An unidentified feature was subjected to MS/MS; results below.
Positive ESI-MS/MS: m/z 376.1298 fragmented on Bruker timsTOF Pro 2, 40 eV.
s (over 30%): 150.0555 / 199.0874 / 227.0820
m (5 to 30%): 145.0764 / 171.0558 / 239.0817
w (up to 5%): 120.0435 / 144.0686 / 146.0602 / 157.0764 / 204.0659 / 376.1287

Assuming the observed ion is [M+H]+, M is 376.1298 - 1.0073 = 375.1225 Da.
Against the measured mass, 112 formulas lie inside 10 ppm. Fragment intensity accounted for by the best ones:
C12H19FN7O4P +1.4 ppm, 100%
C21H17N3O4 +1.6 ppm, 99%
C11H15F2N9O4 +2.7 ppm, 100%
C11H18FN9O3S -3.2 ppm, 100%
Rather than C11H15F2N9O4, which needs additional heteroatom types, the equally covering C21H17N3O4 is selected (+1.6 ppm, RDBE 15).
The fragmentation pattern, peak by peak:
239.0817 C14H11N2O2+, loss of C7H7NO2
227.0820 C13H11N2O2+, loss of C8H7NO2
199.0874 C12H11N2O+, loss of C9H7NO3
171.0558 C10H7N2O+, loss of C11H11NO3
150.0555 C8H8NO2+, loss of C13H10N2O2
145.0764 C9H9N2+, loss of C12H9NO4
Product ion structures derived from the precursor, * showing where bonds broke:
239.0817 *CC(CC(*)=O)C(=O)Nc1cccc2cnccc12
227.0820 *C(=O)CC(*)C(=O)Nc1cccc2cnccc12
171.0558 *C(=O)Nc1cccc2cnccc12
150.0555 *CN(*)c1ccc2c(c1)OCO2
We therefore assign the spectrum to O=C(Nc1cccc2cnccc12)C1CC(=O)N(c2ccc3c(c2)OCO3)C1, a compound of formula C21H17N3O4.
